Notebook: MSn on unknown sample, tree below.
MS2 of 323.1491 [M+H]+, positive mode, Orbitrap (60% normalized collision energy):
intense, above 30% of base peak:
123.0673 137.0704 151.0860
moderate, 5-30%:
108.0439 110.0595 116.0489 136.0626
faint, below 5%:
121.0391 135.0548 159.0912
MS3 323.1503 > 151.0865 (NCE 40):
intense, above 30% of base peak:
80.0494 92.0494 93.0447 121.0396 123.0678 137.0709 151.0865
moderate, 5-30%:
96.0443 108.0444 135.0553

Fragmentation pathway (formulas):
C18H19N4O2+ -(C10H8N2O)-> C8H11N2O+
1. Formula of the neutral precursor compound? C18H18N4O2
2. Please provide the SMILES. c1(OC)cc(N2CCN(Cc3cccc(C#N)c3)CC2=O)ccn1
